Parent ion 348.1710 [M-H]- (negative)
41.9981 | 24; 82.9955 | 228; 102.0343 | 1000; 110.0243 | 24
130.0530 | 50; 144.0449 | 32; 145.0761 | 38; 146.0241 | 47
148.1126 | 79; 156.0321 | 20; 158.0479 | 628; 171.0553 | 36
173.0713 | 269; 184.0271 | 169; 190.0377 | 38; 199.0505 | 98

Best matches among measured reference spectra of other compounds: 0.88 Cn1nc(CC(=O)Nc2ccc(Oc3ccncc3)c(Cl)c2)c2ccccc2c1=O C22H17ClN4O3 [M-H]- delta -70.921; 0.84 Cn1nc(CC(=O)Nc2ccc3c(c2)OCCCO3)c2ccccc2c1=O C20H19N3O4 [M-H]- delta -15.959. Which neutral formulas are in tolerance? C13H24F5N3O2 (-1.7 ppm), C21H23N3O2 (-2.1 ppm), C14H28FN5S2 (+3.6 ppm), C14H28N3O5P (+4.6 ppm); 20 CHNOPSFCl formulas within 5 ppm. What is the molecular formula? C21H23N3O2. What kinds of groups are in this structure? amide, benzene ring. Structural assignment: c1cccc2c(CC(=O)Nc3ccc(CCCC)cc3)nn(C)c(=O)c12. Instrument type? Orbitrap ID-X. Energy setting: NCE 60.
